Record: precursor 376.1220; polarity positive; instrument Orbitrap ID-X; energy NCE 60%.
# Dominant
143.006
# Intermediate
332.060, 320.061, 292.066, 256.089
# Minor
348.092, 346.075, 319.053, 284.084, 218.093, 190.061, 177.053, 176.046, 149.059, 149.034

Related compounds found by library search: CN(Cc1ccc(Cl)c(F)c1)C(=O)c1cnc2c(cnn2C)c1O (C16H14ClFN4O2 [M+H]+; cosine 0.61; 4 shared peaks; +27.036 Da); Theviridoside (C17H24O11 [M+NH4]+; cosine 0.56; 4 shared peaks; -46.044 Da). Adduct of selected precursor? [M+H]+. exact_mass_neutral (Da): 375.1150. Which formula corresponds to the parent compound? C19H19ClFN3O2. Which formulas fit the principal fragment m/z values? 332.060 C16H12ClFN3O2+; 320.061 C15H12ClFN3O2+; 319.053 C15H11ClFN3O2+; 292.066 C14H12ClFN3O+; 143.006 C7H5ClF+. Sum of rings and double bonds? 11. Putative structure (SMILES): CCOc1cc2ncnc(NCc3c(F)cccc3Cl)c2cc1OCC.
